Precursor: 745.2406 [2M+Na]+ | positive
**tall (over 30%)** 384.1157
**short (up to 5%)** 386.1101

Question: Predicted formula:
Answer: C18H20FN3O2S
Question: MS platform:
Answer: Bruker timsTOF Pro 2
Question: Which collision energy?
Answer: stepped 20/40/60 eV
Question: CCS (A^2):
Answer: 259.3
